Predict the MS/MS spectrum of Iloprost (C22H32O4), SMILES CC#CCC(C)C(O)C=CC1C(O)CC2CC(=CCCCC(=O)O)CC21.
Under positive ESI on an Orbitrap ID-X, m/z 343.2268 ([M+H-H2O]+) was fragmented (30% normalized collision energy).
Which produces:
# major (>30%)
197.1328 [C15H17+]	185.1333 [C14H17+]	183.1171 [C14H15+]	169.1015 [C13H13+]	159.1170 [C12H15+]	157.1010 [C12H13+]	145.1015 [C11H13+]	143.0857 [C11H11+]	133.1014 [C10H13+]	131.0854 [C10H11+]	123.0805 [C8H11O+]	121.1012 [C9H13+]	119.0856 [C9H11+]	117.0699 [C9H9+]	107.0856 [C8H11+]	105.0700 [C8H9+]	95.0853 [C7H11+]	93.0700 [C7H9+]	81.0699 [C6H9+]
# moderate (5-30%)
171.1168 [C13H15+]
